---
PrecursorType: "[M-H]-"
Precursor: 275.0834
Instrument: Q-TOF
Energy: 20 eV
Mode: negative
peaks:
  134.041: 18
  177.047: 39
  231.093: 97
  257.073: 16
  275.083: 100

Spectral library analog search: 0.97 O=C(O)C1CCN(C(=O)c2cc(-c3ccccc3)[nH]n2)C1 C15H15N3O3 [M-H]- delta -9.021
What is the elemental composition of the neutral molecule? C14H13FN2O3
Which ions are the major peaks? 257.073 C14H10FN2O2-; 231.093 C13H12FN2O-; 177.047 C9H6FN2O-; 134.041 C8H5FN-
Which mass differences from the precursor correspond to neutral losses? H2O (water) to 257.073, CO2 (carbon dioxide) to 231.093
RDBE: 9
Substructure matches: carboxylic acid; amide; benzene ring; indole; pyrrolidine; aryl fluoride
Resolved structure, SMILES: O=C(O)C1CCN(C(=O)c2cc3cc(F)ccc3[nH]2)C1
